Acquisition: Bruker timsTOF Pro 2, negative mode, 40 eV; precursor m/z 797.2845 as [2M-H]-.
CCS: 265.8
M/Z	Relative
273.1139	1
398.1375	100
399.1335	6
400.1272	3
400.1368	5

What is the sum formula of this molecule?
C20H22ClN5O2
